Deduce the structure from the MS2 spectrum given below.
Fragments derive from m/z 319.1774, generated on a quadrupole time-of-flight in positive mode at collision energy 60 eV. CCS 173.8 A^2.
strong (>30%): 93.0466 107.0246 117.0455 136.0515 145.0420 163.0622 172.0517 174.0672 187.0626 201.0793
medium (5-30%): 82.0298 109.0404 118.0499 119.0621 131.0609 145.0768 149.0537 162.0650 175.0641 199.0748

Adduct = [M+H]+
Precursor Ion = C16H23N4O3+
Fragments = 187.0626 C9H7N4O+, 174.0672 C9H8N3O+, 172.0517 C9H6N3O+, 163.0622 C7H7N4O+, 136.0515 C6H6N3O+
Formula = C16H22N4O3
Smiles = n1cnc2onc(C)c2c1N1CCC(C(=O)OCC)(C(C)C)C1
